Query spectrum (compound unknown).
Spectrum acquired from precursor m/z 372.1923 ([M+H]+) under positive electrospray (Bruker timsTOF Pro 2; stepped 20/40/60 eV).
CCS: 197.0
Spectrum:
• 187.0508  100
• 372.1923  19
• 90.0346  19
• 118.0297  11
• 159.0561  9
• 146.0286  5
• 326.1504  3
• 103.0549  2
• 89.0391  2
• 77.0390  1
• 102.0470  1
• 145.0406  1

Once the [M+H]+ adduct is accounted for, M = 372.1923 - 1.0073 = 371.1850 Da.
61 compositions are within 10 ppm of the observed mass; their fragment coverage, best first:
C14H26N7O3P +4.2 ppm, 100%
C18H22FN7O -5.3 ppm, 98%
C20H25N3O4 +1.4 ppm, 97%
C19H28F2NO2P +6.6 ppm, 94%
Tied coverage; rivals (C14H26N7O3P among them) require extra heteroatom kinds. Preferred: C20H25N3O4, +1.4 ppm, RDBE 10.
Peak-by-peak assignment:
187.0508 C10H7N2O2+, loss of C10H19NO2
159.0561 C9H7N2O+, loss of C11H19NO3
118.0297 C7H4NO+, loss of C13H22N2O3
90.0346 C6H4N+, loss of C14H22N2O4
Structural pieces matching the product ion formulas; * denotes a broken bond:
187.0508 *C(=O)c1ccc(-c2nnc(C)o2)cc1
159.0561 *c1ccc(-c2nnc(C)o2)cc1
The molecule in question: ethyl 3-{1-[4-(5-methyl-1,3,4-oxadiazol-2-yl)benzoyl]piperidin-3-yl}propanoate (C20H25N3O4), SMILES CCOC(=O)CCC1CCCN(C(=O)c2ccc(-c3nnc(C)o3)cc2)C1.
This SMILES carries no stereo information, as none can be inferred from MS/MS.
